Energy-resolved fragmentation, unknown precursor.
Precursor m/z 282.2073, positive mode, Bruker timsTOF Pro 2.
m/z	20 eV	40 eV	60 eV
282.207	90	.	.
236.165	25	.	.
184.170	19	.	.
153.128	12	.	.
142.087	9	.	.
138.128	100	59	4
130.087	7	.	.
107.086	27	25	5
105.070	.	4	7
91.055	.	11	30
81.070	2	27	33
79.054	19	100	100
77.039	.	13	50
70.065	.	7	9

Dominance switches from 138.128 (C9H16N+) to 79.054 (C6H7+) across the collision energy range.
What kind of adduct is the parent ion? [M+H]+
Peak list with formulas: 236.165 C14H22NO2+, 184.170 C11H22NO+, 153.128 C10H17O+, 138.128 C9H16N+, 107.086 C8H11+, 91.055 C7H7+, 81.070 C6H9+, 79.054 C6H7+
Top-ranked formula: C16H27NO3
SMILES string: CCOC1CC(N(C)C(=O)C2CCOC2)C12CCCC2
Name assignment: N-{3-ethoxyspiro[3.4]octan-1-yl}-N-methyloxolane-3-carboxamide
